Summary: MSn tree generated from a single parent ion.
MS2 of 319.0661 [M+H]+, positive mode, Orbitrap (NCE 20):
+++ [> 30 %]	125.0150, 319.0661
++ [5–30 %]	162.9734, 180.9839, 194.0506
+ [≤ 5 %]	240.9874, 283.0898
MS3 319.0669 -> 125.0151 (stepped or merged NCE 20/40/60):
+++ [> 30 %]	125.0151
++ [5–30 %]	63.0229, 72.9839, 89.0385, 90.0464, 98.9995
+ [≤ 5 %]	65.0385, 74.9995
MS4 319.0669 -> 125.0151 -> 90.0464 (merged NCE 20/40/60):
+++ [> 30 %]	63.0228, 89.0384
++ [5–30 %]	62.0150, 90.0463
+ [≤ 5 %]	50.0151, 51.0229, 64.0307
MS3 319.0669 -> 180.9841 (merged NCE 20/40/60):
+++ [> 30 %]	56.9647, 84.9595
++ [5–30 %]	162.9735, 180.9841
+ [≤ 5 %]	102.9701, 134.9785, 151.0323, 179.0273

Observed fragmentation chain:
C16H16ClN2OS+ -(C9H10N2OS)-> C7H6Cl+ -(Cl)-> C7H6+
{"formula": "C16H15ClN2OS", "smiles": "COc1ccc2c(c1)nc(SCc1ccc(Cl)cc1)n2C"}
